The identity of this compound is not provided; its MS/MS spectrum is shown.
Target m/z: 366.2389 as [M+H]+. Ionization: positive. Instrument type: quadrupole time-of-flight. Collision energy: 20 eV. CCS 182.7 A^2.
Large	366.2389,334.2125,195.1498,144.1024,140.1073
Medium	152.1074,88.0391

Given [M+H]+, one obtains M = 366.2389 - 1.0073 = 365.2316 Da.
26 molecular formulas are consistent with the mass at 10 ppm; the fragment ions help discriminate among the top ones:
C19H31N3O4 +0.5 ppm, 100%
C12H31N9O2S -1.4 ppm, 100%
C13H32N7O3P +3.3 ppm, 100%
C12H28FN9O3 +4.7 ppm, 100%
C17H30F3N3O2 +7.2 ppm, 100%
Equal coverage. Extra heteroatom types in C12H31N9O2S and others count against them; C19H31N3O4 stands (+0.5 ppm, RDBE 6).
Peak-by-peak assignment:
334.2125 C18H28N3O3+, loss of methanol (CH4O)
195.1498 C11H19N2O+, loss of C8H13NO3
152.1074 C9H14NO+, loss of C10H18N2O3
144.1024 C7H14NO2+, loss of C12H18N2O2
140.1073 C8H14NO+, loss of C11H18N2O3
88.0391 C3H6NO2+, loss of C16H26N2O2
Putative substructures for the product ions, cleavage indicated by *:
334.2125 *C(=O)NC(CC(C)C)C(=O)N1CCC2C(CCC(=O)N2C2CC2)C1
195.1498 *N1CCC2C(CCC(=O)N2C2CC2)C1
144.1024 *C(CC(C)C)NC(=O)OC
88.0391 *C(*)NC(=O)OC
Conclusion: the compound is COC(=O)NC(CC(C)C)C(=O)N1CCC2C(CCC(=O)N2C2CC2)C1, formula C19H31N3O4.
